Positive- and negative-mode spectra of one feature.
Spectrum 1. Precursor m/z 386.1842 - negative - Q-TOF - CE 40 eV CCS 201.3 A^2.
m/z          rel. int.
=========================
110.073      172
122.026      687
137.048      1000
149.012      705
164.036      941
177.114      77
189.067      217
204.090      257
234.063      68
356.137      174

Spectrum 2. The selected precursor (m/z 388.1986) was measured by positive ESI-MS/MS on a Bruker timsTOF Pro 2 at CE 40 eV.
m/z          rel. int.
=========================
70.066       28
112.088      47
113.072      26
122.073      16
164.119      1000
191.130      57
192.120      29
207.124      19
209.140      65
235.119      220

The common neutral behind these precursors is 387.1915 from 386.1842 as [M-H]-; 387.1913 from 388.1986 as [M+H]+.
Question: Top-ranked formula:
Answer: C19H25N5O4
Question: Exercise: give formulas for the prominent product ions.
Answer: from the [M+H]+ precursor, 235.119 C11H15N4O2+, 209.140 C10H17N4O+, 191.130 C10H15N4+, 164.119 C9H14N3+, 112.088 C5H10N3+
Question: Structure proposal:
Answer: COc1ccc(NC(=O)NC2CCCN(c3cc(C)nn3C)C2=O)cc1OC
